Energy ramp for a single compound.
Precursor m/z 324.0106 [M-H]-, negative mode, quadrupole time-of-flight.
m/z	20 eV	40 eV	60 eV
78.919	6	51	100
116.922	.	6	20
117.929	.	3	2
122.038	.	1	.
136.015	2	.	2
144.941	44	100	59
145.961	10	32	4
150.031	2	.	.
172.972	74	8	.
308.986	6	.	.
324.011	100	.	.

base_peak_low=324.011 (C11H11BrN5O2-); base_peak_high=78.919 (Br-)
- Major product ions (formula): 172.972 C5H6BrN2-, 144.941 C3H2BrN2-, 78.919 Br-
- Composition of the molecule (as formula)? C11H12BrN5O2
- Give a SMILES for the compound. CCn1ncc(Br)c1C(=O)Nc1ncncc1OC
